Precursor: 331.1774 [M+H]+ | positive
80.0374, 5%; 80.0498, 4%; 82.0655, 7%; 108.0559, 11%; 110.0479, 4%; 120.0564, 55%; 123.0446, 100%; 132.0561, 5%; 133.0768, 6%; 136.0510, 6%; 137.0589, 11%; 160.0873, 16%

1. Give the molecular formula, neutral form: C17H22N4O3
2. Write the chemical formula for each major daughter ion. 160.0873 C9H10N3+, 137.0589 C8H9O2+, 136.0510 C6H6N3O+, 133.0768 C8H9N2+, 123.0446 C7H7O2+, 120.0564 C6H6N3+, 108.0559 C5H6N3+, 82.0655 C5H8N+
3. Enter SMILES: COC1CC(CNC(=O)c2cc(C)c(C)o2)N(c2ccncn2)C1
4. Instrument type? Bruker timsTOF Pro 2
5. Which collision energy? 60 eV
6. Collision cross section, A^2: 185.3
